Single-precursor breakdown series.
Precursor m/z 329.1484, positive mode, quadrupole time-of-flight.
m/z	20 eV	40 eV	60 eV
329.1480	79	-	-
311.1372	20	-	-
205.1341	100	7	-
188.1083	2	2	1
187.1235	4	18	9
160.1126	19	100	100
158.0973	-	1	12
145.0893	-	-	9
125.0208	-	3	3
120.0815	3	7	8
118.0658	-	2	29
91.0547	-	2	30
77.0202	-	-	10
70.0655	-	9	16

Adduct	[M+H]+
Fragments	311.1372 C16H18F3N2O+, 187.1235 C12H15N2+, 160.1126 C11H14N+, 158.0973 C8H13FNO+, 91.0547 C7H7+, 77.0202 C3H3F2+, 70.0655 C4H8N+
Formula	C16H19F3N2O2
Smiles	Cc1ccc(N2CCCC(NC(=O)CCC(F)(F)F)C2=O)cc1
